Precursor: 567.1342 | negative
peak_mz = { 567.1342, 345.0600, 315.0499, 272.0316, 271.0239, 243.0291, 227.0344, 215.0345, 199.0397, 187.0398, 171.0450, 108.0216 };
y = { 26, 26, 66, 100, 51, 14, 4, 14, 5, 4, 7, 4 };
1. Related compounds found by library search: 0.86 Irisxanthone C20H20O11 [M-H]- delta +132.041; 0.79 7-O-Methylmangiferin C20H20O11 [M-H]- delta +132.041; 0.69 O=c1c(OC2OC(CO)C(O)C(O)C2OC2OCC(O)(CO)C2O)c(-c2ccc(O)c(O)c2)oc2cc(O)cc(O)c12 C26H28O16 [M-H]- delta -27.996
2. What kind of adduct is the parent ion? [M-H]-
3. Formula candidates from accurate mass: C28H21ClF4N6O (+2.3 ppm), C25H28O15 (-2.4 ppm), C39H18F2N2O (+4.9 ppm); 398 CHNOPSFCl formulas within 5 ppm
4. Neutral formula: C25H28O15
5. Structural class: Organoheterocyclic compounds > Benzopyrans > 1-benzopyrans
6. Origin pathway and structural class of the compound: Shikimates and Phenylpropanoids; Xanthones; Plant xanthones
7. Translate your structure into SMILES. COc1cc2c(=O)c3c(O)c(C4OC(COC5OCC(O)(CO)C5O)C(O)C(O)C4O)c(O)cc3oc2cc1O
8. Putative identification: Polygalaxanthone III
9. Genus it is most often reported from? Polygala
10. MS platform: Orbitrap ID-X, MSn scans merged into one pseudo-MS2
11. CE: stepped or merged NCE 20/30/40/60
